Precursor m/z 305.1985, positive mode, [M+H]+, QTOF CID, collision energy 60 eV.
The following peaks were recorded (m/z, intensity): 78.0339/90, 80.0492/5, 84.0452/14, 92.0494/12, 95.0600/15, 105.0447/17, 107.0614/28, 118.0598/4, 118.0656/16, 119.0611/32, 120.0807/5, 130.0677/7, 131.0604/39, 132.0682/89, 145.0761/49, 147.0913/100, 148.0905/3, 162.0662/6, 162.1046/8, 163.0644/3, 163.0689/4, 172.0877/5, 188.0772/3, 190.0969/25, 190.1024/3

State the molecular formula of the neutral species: C16H24N4O2. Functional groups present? urea, pyridine, morpholine, pyrrolidine. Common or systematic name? 2,5-dimethyl-N-[1-(pyridin-2-yl)pyrrolidin-3-yl]morpholine-4-carboxamide. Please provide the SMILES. CC1CN(C(=O)NC2CCN(c3ccccn3)C2)C(C)CO1.
